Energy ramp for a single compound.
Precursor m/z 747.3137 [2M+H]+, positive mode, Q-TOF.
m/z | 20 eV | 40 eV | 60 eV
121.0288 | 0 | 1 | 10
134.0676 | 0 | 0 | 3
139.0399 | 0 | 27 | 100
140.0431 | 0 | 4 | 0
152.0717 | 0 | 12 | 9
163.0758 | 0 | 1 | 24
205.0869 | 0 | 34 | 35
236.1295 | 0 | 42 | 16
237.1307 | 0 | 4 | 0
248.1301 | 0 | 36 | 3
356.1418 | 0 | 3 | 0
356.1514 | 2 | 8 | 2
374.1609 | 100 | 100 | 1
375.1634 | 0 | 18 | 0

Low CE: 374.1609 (C20H24NO6+) most intense. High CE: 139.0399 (C7H7O3+) most intense.
1. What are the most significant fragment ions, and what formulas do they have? 374.1609 C20H24NO6+; 248.1301 C14H18NO3+; 236.1295 C13H18NO3+; 205.0869 C12H13O3+; 163.0758 C10H11O2+; 152.0717 C8H10NO2+; 139.0399 C7H7O3+
2. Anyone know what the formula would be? C20H23NO6
3. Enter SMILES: Cc1oc(CN(C)C(=O)CCc2ccc3c(c2)OCCCO3)cc1C(=O)O
